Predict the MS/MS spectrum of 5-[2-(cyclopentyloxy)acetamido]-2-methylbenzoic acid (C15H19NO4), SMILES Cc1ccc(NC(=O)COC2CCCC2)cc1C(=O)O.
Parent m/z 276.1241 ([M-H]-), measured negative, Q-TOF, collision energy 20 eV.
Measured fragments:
232.134	100	C14H18NO2-
276.124	40	C15H18NO4-
106.065	34	C7H8N-
164.072	14	C9H10NO2-
